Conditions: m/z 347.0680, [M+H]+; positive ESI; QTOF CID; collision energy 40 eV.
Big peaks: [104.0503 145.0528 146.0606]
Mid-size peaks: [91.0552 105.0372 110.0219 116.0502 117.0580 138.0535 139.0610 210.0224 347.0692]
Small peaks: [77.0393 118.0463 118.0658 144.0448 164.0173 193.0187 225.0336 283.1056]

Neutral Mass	346.0599
Precursor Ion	C14H14F3N2O3S+
Fragments	225.0336 C9H9N2O3S+; 210.0224 C9H8NO3S+; 164.0173 C5H7FNO2S+; 138.0535 C5H7F3N+; 110.0219 C3H3F3N+
Formula	C14H13F3N2O3S
Rdbe	8
Groups	sulfonamide; benzene ring; trifluoromethyl
Smiles	c1ccccc1-c1ncc(S(=O)(=O)NC2(CC(F)(F)F)CC2)o1
